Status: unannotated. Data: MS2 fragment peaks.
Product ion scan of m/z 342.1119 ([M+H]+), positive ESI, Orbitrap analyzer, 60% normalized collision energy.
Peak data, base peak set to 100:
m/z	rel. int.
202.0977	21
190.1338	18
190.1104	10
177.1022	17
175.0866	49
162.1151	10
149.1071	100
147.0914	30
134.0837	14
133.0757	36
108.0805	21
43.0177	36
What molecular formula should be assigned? C14H19N3O5S. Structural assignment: CC(=O)OC(C)(C)C(=O)Nc1ccc2c(c1)N(C)S(=O)(=O)N2C.
